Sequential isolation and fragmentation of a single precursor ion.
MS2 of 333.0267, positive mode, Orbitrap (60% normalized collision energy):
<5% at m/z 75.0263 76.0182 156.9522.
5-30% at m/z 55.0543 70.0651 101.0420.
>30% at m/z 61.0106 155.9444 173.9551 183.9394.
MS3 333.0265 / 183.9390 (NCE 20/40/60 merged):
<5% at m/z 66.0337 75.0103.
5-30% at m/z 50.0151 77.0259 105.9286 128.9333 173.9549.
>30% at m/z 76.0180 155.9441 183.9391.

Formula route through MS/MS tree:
C12H18BrN2O2S+, minus C6H15NOS gives C6H3BrNO+
ADDUCT	[M+H]+
FORMULA	C12H17BrN2O2S
SMILES	COC(CCSC)CNC(=O)c1cncc(Br)c1
